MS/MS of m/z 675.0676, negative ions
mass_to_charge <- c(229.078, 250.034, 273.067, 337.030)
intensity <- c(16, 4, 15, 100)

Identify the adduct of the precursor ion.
[2M-H]-
Which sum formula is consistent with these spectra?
C14H11FN2O5S
Major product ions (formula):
250.034 C12H9FNO2S-
Structure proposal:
c1c(C(N)=O)ccc(NS(=O)(=O)c2ccc(C(=O)O)cc2)c1F
Instrument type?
Bruker timsTOF Pro 2
Which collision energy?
60 eV
Collision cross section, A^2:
231.5
